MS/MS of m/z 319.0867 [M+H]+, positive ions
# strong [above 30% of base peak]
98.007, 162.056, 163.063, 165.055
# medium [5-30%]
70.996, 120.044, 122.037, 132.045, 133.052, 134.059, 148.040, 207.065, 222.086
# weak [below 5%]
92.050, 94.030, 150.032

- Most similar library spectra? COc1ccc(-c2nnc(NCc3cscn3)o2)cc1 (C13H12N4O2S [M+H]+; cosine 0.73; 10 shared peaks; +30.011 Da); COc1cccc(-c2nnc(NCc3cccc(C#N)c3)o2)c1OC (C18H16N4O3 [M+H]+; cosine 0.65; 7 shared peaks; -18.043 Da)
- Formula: C14H14N4O3S
- Product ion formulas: 222.086 C10H12N3O3+; 98.007 C4H4NS+
- Precursor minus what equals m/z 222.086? C4H3NS
- Detected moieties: methoxy, benzene ring, thiazole
- Structure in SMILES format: COc1cccc(-c2nnc(NCc3cscn3)o2)c1OC
- Instrument: Bruker timsTOF Pro 2
- Energy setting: 40 eV
- Collision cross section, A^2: 173.3
